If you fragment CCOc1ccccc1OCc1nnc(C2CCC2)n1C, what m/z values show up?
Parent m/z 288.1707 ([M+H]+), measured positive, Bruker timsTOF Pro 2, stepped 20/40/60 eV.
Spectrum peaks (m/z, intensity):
81.045=0.05 [C4H5N2+] 95.061=0.09 97.064=0.11 [C6H9O+] 109.076=0.08 122.071=0.99 [C6H8N3+] 124.087=0.19 [C6H10N3+] 136.087=0.29 [C7H10N3+] 150.103=0.68 [C8H12N3+] 151.110=1.00 260.139=0.11 [C14H18N3O2+] 288.171=0.80 [C16H22N3O2+].
